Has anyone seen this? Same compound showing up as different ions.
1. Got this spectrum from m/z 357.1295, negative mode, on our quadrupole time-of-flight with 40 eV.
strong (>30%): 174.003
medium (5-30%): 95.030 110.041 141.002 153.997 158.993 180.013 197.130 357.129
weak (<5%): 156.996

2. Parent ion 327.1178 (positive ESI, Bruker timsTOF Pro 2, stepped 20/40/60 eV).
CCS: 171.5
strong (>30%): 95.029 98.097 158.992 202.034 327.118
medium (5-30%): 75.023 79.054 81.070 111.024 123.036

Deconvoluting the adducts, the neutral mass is 358.1368 from 357.1295 as [M-H]-, 358.1367 from 327.1178 as [M+H-CH3OH]+.
{"formula": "C16H23FN2O4S", "fragments": "from the [M+H-CH3OH]+ precursor, 202.034 C8H9FNO2S+, 158.992 C6H4FO2S+, 98.097 C6H12N+, 95.029 C6H4F+, 81.070 C6H9+", "smiles": "c1ccc(F)c(S(=O)(=O)NC(C)C(=O)NC(C)C(OC)C2CC2)c1"}
